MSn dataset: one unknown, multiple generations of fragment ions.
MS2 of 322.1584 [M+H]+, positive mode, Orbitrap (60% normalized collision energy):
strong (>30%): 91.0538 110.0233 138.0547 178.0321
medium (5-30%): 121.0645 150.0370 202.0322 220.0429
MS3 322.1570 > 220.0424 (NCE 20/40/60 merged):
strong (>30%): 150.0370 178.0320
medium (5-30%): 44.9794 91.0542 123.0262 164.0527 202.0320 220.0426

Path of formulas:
C16H24N3O2S+ -(C5H14N2)-> C11H10NO2S+
Composition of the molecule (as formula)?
C16H23N3O2S
Deduced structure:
Cc1ccc2c(c1)NC(=O)C(CC(=O)NCCCN(C)C)S2
